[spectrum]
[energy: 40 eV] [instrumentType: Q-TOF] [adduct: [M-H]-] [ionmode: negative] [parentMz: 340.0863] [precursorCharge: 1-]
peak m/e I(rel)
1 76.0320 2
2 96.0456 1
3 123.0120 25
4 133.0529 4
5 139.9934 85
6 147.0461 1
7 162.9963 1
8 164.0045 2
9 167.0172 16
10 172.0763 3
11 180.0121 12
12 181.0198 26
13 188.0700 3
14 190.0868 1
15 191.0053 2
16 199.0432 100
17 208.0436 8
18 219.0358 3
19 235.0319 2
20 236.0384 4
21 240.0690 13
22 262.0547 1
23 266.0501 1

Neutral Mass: 341.0933
Precursor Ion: C15H18NO6S-
Fragments: 240.0690 C11H14NO3S-; 236.0384 C11H10NO3S-; 208.0436 C10H10NO2S-; 199.0432 C9H11O3S-; 180.0121 C8H6NO2S-; 167.0172 C8H7O2S-; 139.9934 C6H4O2S-; 123.0120 C3H7O3S-
Formula: C15H19NO6S
Rdbe: 7
Groups: carboxylic acid, amide, sulfone, methoxy, benzene ring, pyrrolidine
Smiles: COCCS(=O)(=O)c1ccc(C(=O)N2CCCC2C(=O)O)cc1
